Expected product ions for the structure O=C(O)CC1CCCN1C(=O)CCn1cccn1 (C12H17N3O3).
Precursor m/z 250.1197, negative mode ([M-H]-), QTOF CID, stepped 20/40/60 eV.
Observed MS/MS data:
mz,intensity,formula
65.013,50,C3HN2-
67.031,999,C3H3N2-
128.072,838,C6H10NO2-
136.079,56,C8H10NO-
138.093,908,C8H12NO-
182.083,369,C9H12NO3-
206.129,955,C11H16N3O-
